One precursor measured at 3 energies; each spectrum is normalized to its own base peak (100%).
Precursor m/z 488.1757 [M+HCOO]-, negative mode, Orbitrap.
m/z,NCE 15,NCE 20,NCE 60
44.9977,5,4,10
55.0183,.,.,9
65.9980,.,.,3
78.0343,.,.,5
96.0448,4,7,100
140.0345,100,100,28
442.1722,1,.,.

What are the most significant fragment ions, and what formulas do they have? 96.0448 C5H6NO-. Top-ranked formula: C24H27ClFN3O2. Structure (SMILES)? C(NC(=O)CN1CCc2ccccc2C1C(=O)N1CCCCC1)c1ccc(F)cc1Cl. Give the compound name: N-[(2-CHLORO-4-FLUOROPHENYL)METHYL]-2-[1-(PIPERIDINE-1-CARBONYL)-1,2,3,4-TETRAHYDROISOQUINOLIN-2-YL]ACETAMIDE.
